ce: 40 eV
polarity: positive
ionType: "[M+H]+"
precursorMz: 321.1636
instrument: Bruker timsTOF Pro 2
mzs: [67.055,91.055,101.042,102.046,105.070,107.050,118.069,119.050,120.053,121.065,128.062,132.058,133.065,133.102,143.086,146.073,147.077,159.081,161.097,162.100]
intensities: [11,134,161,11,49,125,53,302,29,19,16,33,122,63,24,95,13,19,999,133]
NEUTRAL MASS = 320.1558
PRECURSOR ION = C17H25N2O2S+
FRAGMENTS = 161.097 C11H13O+; 119.050 C8H7O+; 107.050 C7H7O+; 101.042 C5H9S+; 91.055 C7H7+
DIAGNOSTIC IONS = 91.055 = benzyl/tropylium
FORMULA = C17H24N2O2S
RDBE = 7
GROUPS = urea; thioether; benzene ring
SMILES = CC1(C)CC(NC(=O)NC2CCSCC2)c2ccccc2O1
